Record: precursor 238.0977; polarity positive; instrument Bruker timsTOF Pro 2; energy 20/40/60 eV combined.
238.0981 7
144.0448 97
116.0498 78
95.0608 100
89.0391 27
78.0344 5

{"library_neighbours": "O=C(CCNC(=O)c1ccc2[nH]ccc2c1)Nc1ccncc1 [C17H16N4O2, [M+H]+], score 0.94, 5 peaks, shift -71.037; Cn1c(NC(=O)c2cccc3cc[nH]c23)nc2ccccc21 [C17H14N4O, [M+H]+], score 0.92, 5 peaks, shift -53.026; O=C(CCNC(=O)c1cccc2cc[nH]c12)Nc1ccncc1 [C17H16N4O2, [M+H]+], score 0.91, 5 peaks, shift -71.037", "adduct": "[M+H]+", "neutral_mass": "237.0902", "formula": "C14H11N3O", "fragments": "144.0448 C9H6NO+; 116.0498 C8H6N+; 95.0608 C5H7N2+; 78.0344 C5H4N+", "groups": "amide, benzene ring, pyridine, indole", "smiles": "O=C(Nc1ccncc1)c1cccc2cc[nH]c12"}
